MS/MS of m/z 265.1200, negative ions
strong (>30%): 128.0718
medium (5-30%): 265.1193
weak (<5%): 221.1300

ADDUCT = [M-H]-
NEUTRAL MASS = 266.1267
FORMULA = C13H18N2O4
PRECURSOR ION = C13H17N2O4-
FRAGMENTS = 221.1300 C12H17N2O2-; 128.0718 C6H10NO2-
SMILES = Cc1noc(C)c1CC(=O)N1CCC(C)(C(=O)O)C1
INSTRUMENT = Bruker timsTOF Pro 2
COLLISION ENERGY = 20/40/60 eV combined
CCS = 176.4
